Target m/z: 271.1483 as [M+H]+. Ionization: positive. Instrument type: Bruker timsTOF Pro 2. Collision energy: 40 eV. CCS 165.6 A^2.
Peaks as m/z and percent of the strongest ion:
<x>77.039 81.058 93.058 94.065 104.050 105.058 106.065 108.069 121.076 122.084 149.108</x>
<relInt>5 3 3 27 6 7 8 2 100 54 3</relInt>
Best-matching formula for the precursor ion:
C13H23N2O2S+
Empirical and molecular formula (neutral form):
C13H22N2O2S
Which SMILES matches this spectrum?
CCCS(=O)(=O)Nc1cccc(NC(C)C)c1C
Record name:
N-{2-methyl-3-[(propan-2-yl)amino]phenyl}propane-1-sulfonamide
